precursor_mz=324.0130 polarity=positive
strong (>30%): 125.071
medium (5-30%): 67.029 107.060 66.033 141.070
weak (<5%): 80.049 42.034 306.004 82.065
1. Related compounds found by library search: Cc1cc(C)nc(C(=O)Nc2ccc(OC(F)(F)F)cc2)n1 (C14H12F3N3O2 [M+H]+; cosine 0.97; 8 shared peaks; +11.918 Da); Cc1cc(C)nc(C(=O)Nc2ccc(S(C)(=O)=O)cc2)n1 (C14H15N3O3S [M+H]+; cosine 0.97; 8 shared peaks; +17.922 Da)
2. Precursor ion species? [M+H]+
3. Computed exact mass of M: 323.0070
4. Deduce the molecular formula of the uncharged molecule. C13H11BrFN3O
5. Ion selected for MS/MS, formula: C13H12BrFN3O+
6. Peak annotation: 107.060 C6H7N2+
7. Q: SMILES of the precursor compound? c1cc(Br)cc(F)c1NC(=O)c1nc(C)cc(C)n1
8. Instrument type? Orbitrap ID-X
9. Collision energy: 60% (normalized)
